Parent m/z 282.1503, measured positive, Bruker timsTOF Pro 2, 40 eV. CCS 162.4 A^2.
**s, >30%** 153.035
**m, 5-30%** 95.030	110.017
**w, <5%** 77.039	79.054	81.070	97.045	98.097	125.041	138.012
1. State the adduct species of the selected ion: [M+H]+
2. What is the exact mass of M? 281.1427
3. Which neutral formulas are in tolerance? C15H20FNO3 (+1.1 ppm), C12H25Cl2N3 (+1.7 ppm), C12H21F2NO4 (-3.0 ppm), C10H21ClFN5O (+4.1 ppm), C10H23N3O4S (+7.5 ppm); 17 CHNOPSFCl formulas within 10 ppm
4. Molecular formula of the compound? C15H20FNO3
5. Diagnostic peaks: 77.039 = phenyl
6. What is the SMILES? COCC1(CCNC(=O)c2cc(F)ccc2OC)CC1
